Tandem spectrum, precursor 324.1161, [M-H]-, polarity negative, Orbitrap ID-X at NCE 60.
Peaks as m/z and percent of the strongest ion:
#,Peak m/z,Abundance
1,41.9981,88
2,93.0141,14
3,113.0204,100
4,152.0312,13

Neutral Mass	325.1238
Formula	C15H17F2N3O3
Diagnostic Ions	41.9981 = cyanate
Rdbe	8
Smiles	C1CCCNC(=O)C1NC(=O)CNC(=O)c1ccc(F)c(F)c1
